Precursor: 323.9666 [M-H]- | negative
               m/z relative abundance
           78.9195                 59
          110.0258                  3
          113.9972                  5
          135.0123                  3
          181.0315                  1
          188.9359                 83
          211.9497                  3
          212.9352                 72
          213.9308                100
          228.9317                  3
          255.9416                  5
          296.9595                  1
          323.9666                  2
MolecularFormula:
C13H9BrFNO3
Formula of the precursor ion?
C13H8BrFNO3-
Hydrogen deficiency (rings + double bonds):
9
What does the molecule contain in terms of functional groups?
amide; benzene ring; furan; aryl fluoride; aryl bromide
Structure, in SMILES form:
O=C(NC1COc2cc(F)c(Br)cc21)c1ccco1
Instrument:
Bruker timsTOF Pro 2
Which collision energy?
40 eV
CCS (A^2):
162.2
